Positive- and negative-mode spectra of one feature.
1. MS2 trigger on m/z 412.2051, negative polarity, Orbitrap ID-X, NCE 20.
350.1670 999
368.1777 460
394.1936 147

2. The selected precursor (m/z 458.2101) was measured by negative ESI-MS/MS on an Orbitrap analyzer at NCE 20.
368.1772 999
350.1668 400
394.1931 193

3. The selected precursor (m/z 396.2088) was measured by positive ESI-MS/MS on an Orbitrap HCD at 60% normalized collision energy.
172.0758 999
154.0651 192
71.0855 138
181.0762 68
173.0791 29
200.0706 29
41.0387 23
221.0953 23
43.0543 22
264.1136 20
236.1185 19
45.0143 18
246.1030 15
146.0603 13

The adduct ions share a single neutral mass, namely 413.2124 from 412.2051 as [M-H]-; 413.2119 from 458.2101 as [M+HCOO]-; 413.2121 from 396.2088 as [M+H-H2O]+.
Determine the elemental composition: C21H28BN3O5. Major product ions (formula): from the [M+H-H2O]+ precursor, 181.0762 C12H9N2+; 154.0651 C11H8N+; 71.0855 C5H11+. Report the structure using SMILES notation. CC(C)CC(NC(=O)C(NC(=O)c1cccc(-c2ccccc2)n1)C(C)O)B(O)O. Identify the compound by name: Delanzomib.
